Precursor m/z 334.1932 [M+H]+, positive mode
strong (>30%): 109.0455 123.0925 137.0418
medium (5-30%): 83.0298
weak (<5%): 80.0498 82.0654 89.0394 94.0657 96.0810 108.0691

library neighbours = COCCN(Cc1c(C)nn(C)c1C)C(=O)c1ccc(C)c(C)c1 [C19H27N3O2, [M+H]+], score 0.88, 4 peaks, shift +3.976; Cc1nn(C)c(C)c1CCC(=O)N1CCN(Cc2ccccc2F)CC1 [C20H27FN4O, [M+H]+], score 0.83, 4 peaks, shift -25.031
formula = C18H24FN3O2
precursor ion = C18H25FN3O2+
fragments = 109.0455 C7H6F+
smiles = COCCN(Cc1c(C)nn(C)c1C)C(=O)c1ccc(C)c(F)c1
instrument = Bruker timsTOF Pro 2
collision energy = 60 eV
ccs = 183.6
